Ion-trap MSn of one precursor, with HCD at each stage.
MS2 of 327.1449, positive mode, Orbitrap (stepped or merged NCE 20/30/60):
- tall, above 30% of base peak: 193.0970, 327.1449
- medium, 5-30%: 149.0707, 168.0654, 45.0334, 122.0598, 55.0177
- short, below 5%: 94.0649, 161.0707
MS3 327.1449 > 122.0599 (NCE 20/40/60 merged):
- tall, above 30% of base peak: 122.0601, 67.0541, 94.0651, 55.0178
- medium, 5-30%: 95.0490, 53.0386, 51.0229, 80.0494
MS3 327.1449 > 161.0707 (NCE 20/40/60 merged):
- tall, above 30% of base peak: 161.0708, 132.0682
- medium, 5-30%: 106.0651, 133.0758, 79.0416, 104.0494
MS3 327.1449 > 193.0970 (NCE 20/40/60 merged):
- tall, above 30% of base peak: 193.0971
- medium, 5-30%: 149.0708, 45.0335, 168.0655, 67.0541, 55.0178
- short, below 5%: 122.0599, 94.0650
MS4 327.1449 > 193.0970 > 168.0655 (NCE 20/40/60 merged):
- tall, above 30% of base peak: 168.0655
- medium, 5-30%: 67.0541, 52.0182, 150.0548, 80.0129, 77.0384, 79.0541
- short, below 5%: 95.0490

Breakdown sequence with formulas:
C17H19N4O3+ -(C10H11N3O2)-> C7H8NO+
C17H19N4O3+ -(C8H10N2O2)-> C9H9N2O+
C17H19N4O3+ -(C7H6N2O)-> C10H13N2O2+
ADDUCT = [M+H]+
FORMULA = C17H18N4O3
SMILES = O=C(NCCn1cc(-c2ccoc2)cn1)c1noc2c1CCCC2
